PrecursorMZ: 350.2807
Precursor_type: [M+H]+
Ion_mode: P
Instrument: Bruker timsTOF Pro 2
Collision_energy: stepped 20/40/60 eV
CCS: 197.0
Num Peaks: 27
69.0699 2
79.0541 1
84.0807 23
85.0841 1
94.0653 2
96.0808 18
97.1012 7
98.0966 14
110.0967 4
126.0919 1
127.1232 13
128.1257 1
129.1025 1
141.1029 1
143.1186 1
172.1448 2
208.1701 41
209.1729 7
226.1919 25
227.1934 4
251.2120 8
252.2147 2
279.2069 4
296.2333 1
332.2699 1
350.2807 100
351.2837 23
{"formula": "C20H35N3O2", "smiles": "CC1CN(C(=O)CC2CCCCC2)CC1CNCC(=O)NCC1CC1", "name": "rac-2-({[(3R,4S)-1-(2-cyclohexylacetyl)-4-methylpyrrolidin-3-yl]methyl}amino)-N-(cyclopropylmethyl)acetamide"}
